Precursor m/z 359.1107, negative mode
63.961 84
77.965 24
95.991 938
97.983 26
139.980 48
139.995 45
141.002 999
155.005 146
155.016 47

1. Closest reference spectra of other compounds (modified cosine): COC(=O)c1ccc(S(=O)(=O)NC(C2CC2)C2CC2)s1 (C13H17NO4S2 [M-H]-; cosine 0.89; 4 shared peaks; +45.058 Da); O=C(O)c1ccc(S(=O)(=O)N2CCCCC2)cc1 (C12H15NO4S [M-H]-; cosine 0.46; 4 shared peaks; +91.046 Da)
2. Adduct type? [M-H]-
3. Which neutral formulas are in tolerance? C15H24N2O4S2 (+0.6 ppm), C14H19F2N4O3P (+4.7 ppm), C10H17ClF4N8 (-5.9 ppm), C15H16F4N4O2 (-8.2 ppm); 103 CHNOPSFCl formulas within 10 ppm
4. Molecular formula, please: C15H24N2O4S2
5. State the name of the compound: methyl 5-[(1-tert-butylpiperidin-4-yl)sulfamoyl]thiophene-2-carboxylate
6. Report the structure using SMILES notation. COC(=O)c1ccc(S(=O)(=O)NC2CCN(C(C)(C)C)CC2)s1
7. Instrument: Bruker timsTOF Pro 2
8. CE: 60 eV
9. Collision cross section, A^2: 191.2
